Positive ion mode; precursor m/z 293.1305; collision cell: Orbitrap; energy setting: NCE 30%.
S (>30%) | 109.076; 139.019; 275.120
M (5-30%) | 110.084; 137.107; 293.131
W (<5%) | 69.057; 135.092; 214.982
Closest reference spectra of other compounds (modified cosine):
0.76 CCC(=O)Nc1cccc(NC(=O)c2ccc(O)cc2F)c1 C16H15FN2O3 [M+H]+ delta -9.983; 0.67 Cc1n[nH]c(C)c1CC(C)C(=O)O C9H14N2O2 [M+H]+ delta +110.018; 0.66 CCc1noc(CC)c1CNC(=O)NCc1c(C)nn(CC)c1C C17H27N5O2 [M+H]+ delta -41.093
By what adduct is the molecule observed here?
[M+H]+
Formula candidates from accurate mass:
C10H20F4N2OS (-0.1 ppm), C17H21ClO2 (+0.7 ppm), C12H18F2N2O4 (-0.8 ppm), C15H17FN2O3 (+3.1 ppm), C9H19F3N2O5 (-4.7 ppm); 15 CHNOPSFCl formulas within 5 ppm
Formula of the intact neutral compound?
C15H17FN2O3
Which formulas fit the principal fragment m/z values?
275.120 C15H16FN2O2+; 139.019 C7H4FO2+; 137.107 C8H13N2+; 110.084 C6H10N2+; 109.076 C6H9N2+
Identify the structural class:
Benzene and substituted derivatives / Benzoic acids and derivatives
Suggested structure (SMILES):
Cc1n[nH]c(C)c1CCCOc1cc(C(=O)O)ccc1F
State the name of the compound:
Acoramidis
